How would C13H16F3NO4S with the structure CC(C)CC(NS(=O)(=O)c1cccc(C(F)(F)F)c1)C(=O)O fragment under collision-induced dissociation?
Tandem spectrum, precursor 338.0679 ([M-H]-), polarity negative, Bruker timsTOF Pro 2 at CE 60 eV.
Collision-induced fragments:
77.966, 4
79.980, 2
120.025, 9
140.031, 3
145.028, 100
160.038, 66
161.022, 10
224.001, 6
Ion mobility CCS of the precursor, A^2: 169.4
